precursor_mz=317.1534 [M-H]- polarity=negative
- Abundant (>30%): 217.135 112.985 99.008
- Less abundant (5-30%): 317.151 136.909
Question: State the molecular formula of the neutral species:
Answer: C15H19FN6O
Question: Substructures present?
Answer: urea, benzene ring, aryl fluoride
Question: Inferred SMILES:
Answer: n1nnn(-c2ccc(F)cc2)c1CNC(=O)NC1CCCCC1
Question: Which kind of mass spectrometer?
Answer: Orbitrap ID-X
Question: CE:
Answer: 30% (normalized)
